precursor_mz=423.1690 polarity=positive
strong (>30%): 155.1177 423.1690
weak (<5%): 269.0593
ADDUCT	[M+H]+
FORMULA	C19H26N4O5S
SMILES	CCN1CCCC1CNC(=O)c1nc(CCS(=O)(=O)c2ccc(OC)cc2)no1
NAME	N-[(1-ETHYLPYRROLIDIN-2-YL)METHYL]-3-[2-(4-METHOXYBENZENESULFONYL)ETHYL]-1,2,4-OXADIAZOLE-5-CARBOXAMIDE
INSTRUMENT	Orbitrap ID-X
COLLISION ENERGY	NCE 20
